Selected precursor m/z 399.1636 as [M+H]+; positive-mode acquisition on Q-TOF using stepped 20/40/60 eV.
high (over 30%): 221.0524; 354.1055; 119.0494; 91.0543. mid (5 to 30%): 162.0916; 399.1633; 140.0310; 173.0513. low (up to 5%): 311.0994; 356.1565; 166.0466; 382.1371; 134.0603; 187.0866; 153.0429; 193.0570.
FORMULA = C21H20F2N4O2
SMILES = CCNC(=O)c1cccc(CNC(=O)c2nn(-c3c(F)cccc3F)cc2C)c1
